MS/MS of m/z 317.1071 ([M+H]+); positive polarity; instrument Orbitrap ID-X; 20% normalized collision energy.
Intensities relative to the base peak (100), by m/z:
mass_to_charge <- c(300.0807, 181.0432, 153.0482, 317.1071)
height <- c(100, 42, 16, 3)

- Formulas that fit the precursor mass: C15H16N4O2S (+1.4 ppm), C9H22Cl2N6S (-1.7 ppm), C12H20ClF3N2S (+3.3 ppm), C14H21ClN2O2S (-4.4 ppm); 27 CHNOPSFCl formulas within 5 ppm
- MolecularFormula: C15H16N4O2S
- Identify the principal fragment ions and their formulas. 300.0807 C15H14N3O2S+, 181.0432 C8H9N2OS+, 153.0482 C7H9N2S+
- What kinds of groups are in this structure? amide, nitrile, thioether, furan, pyrimidine
- Predicted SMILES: Cc1cc(C)nc(SCC(=O)Nc2oc(C)c(C)c2C#N)n1
